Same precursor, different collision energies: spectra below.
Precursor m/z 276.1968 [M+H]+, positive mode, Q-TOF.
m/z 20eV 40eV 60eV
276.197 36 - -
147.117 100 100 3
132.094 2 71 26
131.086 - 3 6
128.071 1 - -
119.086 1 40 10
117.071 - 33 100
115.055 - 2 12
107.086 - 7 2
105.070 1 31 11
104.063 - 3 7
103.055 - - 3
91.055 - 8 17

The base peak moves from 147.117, C11H15+, at the lowest energy to 117.071, C9H9+, at the highest.
What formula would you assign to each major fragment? 147.117 C11H15+, 132.094 C10H12+, 119.086 C9H11+, 117.071 C9H9+, 115.055 C9H7+, 91.055 C7H7+. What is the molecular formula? C17H25NO2. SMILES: CC(C)(C)c1ccc(CN2CCCC(C(=O)O)C2)cc1.
